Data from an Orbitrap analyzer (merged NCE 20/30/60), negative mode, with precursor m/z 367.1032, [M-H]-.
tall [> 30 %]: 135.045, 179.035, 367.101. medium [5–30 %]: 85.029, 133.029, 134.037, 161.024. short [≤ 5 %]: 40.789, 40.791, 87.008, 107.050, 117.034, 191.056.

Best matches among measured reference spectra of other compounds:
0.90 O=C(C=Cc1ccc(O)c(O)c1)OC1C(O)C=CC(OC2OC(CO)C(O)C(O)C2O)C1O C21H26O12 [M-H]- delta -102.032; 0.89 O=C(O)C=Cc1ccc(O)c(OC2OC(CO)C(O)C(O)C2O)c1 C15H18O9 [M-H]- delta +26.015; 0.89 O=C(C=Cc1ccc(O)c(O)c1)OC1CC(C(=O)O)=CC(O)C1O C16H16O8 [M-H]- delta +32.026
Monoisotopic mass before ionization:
368.1107
Candidate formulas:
C10H21Cl2F3N6O (-0.3 ppm), C17H20O9 (-0.7 ppm), C15H26Cl2N2O2S (+3.5 ppm), C16H24ClF2O3P (-4.0 ppm); 61 CHNOPSFCl formulas within 5 ppm
Q: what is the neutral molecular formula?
C17H20O9
Parent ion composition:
C17H19O9-
Note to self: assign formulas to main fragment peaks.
179.035 C9H7O4-, 161.024 C9H5O3-, 135.045 C8H7O2-
What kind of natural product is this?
Shikimates and Phenylpropanoids > Phenylpropanoids (C6-C3)
Compound:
Methyl chlorogenate
Structure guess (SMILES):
COC(=O)C1(O)CC(O)C(O)C(OC(=O)C=Cc2ccc(O)c(O)c2)C1
